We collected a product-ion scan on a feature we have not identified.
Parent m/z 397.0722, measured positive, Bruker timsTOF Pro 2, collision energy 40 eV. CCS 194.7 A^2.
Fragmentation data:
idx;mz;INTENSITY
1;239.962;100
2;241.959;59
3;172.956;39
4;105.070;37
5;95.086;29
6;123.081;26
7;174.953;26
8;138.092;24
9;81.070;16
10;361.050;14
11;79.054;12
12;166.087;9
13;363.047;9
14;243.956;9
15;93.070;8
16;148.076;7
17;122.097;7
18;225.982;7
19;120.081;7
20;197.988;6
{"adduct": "[M+H]+", "formula": "C18H18Cl2N2O4", "smiles": "OC(=O)CCC1CCN(C(=O)c2cc(-c3c(Cl)cccc3Cl)on2)CC1", "name": "3-{1-[5-(2,6-dichlorophenyl)-1,2-oxazole-3-carbonyl]piperidin-4-yl}propanoic acid"}
